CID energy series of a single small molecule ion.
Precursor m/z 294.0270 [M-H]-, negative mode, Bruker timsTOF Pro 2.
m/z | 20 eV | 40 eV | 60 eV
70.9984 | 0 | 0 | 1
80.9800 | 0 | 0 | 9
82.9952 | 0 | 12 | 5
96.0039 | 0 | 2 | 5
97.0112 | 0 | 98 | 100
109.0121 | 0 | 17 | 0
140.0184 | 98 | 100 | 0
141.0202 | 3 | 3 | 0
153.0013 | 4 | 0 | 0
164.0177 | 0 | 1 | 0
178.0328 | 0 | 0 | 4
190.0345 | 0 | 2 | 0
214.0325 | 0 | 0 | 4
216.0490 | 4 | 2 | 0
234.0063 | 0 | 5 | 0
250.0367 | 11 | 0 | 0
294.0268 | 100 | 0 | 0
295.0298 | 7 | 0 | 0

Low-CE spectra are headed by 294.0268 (C13H12NO3S2-); high-CE spectra are headed by 97.0112 (C5H5S-).
Major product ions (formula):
250.0367 C12H12NOS2-, 140.0184 C6H6NOS-, 109.0121 C6H5S-, 97.0112 C5H5S-, 82.9952 C4H3S-
Formula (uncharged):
C13H13NO3S2
Structure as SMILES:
Cc1cscc1C(=O)NC(CC(=O)O)c1cccs1
